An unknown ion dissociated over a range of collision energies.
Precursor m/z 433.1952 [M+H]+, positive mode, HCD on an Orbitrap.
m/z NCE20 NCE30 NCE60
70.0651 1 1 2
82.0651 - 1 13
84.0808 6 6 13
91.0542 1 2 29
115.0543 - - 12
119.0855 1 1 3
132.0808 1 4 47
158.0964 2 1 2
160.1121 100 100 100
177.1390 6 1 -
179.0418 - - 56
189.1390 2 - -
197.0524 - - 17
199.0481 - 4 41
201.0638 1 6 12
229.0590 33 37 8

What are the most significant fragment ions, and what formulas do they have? 160.1121 C11H14N+, 132.0808 C9H10N+, 115.0543 C9H7+, 91.0542 C7H7+, 84.0808 C5H10N+, 82.0651 C5H8N+
What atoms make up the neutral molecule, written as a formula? C21H23F3N6O
2D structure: COc1ccc(-n2nnnc2C(F)(F)F)cc1CNC1CCCNC1c1ccccc1
Identity: Vofopitant
